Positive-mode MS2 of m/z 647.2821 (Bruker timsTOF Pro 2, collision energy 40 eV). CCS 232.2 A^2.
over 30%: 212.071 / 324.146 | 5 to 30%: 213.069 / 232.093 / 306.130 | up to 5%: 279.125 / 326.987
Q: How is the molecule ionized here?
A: [2M+H]+
Q: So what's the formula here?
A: C17H17N5O2
Q: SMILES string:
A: Cc1nc(NC(=O)c2cccc(OCc3cccnc3)c2)nn1C
Q: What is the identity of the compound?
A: N-(1,5-dimethyl-1H-1,2,4-triazol-3-yl)-3-[(pyridin-3-yl)methoxy]benzamide
